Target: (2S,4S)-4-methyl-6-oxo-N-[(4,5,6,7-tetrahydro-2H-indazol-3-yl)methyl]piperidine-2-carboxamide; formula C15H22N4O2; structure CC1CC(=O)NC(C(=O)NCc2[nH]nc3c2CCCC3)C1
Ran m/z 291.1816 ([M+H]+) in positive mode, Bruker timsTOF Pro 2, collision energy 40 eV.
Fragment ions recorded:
69.034 5
107.061 8
108.081 3
112.076 8
135.092 100
